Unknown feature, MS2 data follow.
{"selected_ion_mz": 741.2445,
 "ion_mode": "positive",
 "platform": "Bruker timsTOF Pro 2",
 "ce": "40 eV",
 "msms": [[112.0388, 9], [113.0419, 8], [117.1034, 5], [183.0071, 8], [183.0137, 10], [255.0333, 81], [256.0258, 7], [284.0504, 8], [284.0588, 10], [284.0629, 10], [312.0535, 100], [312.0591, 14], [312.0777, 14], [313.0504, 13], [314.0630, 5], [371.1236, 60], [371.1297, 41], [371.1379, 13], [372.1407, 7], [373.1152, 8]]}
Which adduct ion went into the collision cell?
[2M+H]+
Candidate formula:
C16H22N2O6S
Compound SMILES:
CC(C)NC(=O)CNC(=O)CCS(=O)(=O)c1ccc2c(c1)OCCO2
